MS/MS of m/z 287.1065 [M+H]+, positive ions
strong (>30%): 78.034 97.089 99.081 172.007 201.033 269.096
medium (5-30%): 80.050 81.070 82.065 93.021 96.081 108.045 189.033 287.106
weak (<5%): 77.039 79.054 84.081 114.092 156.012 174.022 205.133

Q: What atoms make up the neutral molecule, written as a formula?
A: C12H18N2O4S
Q: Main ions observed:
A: 269.096 C12H17N2O3S+, 201.033 C7H9N2O3S+, 172.007 C6H6NO3S+, 97.089 C6H11N+, 78.034 C5H4N+
Q: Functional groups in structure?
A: alcohol, methoxy, sulfonamide, pyridine, pyrrolidine
Q: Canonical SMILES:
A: COc1ncccc1S(=O)(=O)N1CCCC1(C)CO
Q: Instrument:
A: Bruker timsTOF Pro 2
Q: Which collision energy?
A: stepped 20/40/60 eV
Q: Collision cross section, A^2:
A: 154.3
